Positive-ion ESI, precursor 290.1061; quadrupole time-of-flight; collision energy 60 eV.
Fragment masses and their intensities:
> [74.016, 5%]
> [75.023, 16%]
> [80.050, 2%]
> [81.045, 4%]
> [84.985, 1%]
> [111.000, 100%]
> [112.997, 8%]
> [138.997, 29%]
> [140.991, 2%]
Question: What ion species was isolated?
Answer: [M+H]+
Question: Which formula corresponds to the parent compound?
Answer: C15H16ClN3O
Question: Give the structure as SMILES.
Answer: O=C(c1ccc(Cl)cc1)N1CCCCC1c1cn[nH]c1
Question: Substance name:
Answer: 1-(4-chlorobenzoyl)-2-(1H-pyrazol-4-yl)piperidine
